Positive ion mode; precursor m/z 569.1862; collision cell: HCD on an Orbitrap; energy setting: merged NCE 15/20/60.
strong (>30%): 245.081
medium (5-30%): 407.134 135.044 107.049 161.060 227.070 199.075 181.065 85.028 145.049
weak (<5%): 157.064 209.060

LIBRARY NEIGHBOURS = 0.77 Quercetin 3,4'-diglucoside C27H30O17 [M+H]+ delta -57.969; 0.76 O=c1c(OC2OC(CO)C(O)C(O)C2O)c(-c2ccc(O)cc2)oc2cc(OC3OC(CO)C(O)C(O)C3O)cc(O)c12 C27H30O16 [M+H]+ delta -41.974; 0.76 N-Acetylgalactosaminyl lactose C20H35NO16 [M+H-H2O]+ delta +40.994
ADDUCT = [M+H]+
FORMULA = C26H32O14
PRECURSOR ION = C26H33O14+
FRAGMENTS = 407.134 C20H23O9+, 245.081 C14H13O4+, 161.060 C10H9O2+, 135.044 C8H7O2+, 107.049 C7H7O+
CLASS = Stilbene glycosides
NP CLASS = Shikimates and Phenylpropanoids > Stilbenoids > Monomeric stilbenes
SMILES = OCC1OC(Oc2cc(O)cc(C=Cc3ccc(OC4OC(CO)C(O)C(O)C4O)cc3O)c2)C(O)C(O)C1O
NAME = Mulberroside A
